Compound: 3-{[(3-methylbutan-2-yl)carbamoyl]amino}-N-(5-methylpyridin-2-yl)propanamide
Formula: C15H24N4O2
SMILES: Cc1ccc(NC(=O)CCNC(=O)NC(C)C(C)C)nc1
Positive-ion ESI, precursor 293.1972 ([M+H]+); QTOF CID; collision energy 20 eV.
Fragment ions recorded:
# Intense
163.088 [C9H11N2O+],180.114 [C9H14N3O+],206.093 [C10H12N3O2+]
# Moderate
109.077 [C6H9N2+],185.129 [C9H17N2O2+],293.198 [C15H25N4O2+]
CCS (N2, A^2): 174.9
